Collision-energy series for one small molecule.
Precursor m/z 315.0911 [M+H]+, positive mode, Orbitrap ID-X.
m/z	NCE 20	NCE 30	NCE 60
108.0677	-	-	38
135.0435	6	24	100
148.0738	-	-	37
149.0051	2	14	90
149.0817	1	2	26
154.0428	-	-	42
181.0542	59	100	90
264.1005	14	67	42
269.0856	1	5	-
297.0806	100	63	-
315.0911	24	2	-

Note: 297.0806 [C15H13N4OS+] is the top peak at low CE, replaced by 135.0435 [C8H7O2+] once the energy is high.
So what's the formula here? C15H14N4O2S
Candidate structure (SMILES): Cc1cc(C)n2nc(SCc3ccccc3C(=O)O)nc2n1
